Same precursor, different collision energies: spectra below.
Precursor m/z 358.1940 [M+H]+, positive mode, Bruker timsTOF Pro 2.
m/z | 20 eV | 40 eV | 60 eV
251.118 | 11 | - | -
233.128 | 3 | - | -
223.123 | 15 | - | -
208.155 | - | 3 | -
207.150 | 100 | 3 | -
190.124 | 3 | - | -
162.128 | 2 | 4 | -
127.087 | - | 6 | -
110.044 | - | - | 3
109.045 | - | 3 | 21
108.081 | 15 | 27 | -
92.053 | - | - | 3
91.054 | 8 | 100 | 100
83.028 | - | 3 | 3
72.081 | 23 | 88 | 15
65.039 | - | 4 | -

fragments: 109.045 C7H6F+, 108.081 C7H10N+, 91.054 C7H7+, 72.081 C4H10N+
formula: C20H24FN3O2
smiles: c1cc(F)ccc1CNC(=O)NC(CCC)C(=O)NCc1ccccc1
name: N-benzyl-2-({[(4-fluorophenyl)methyl]carbamoyl}amino)pentanamide
